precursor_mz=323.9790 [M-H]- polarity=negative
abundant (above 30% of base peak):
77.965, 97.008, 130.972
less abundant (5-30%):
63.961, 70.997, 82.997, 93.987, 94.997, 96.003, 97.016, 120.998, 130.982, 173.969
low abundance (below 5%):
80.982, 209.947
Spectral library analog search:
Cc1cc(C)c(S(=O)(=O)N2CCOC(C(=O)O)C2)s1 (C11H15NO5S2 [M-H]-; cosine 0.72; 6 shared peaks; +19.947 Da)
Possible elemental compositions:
C13H5F2NO5S (+1.9 ppm), C10H12ClNO5S2 (+5.3 ppm), C13H2F3NO6 (+8.8 ppm); 80 CHNOPSFCl formulas within 10 ppm
Elemental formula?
C10H12ClNO5S2
Formula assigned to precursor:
C10H11ClNO5S2-
Which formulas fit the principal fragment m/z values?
173.969 C5H4NO2S2-; 130.982 C4H3O3S-; 130.972 C5H4ClS-; 96.003 C5H4S-; 94.997 C5H3S-; 93.987 C5H2S-; 77.965 NO2S-; 63.961 O2S-
Any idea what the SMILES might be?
Cc1cc(S(=O)(=O)N2CCOC(C(=O)O)C2)sc1Cl
Instrument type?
Bruker timsTOF Pro 2
Energy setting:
60 eV
Collision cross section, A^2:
161.4
